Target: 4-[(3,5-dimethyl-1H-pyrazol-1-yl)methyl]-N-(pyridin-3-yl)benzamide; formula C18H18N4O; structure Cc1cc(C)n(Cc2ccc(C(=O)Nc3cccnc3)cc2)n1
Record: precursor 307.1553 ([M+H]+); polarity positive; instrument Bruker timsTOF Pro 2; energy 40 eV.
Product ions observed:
Tall (>30%): 90.047 118.042
Medium (5-30%): 89.040 183.093 211.088
Short (<5%): 182.084
Collision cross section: 176.7
